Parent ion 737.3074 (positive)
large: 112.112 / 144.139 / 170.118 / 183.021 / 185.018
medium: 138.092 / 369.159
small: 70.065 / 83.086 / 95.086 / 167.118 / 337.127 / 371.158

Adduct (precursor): [2M+H]+
Molecular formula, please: C18H25ClN2O4
Key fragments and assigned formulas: 183.021 C9H8ClO2+; 144.139 C8H18NO+; 112.112 C7H14N+
Elucidated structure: c1c(CNC(=O)N2CCC(OC)C(C)(C)C2)cc2c(c1Cl)OCCO2
Instrument: Bruker timsTOF Pro 2
CE: 60 eV
CCS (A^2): 267.1
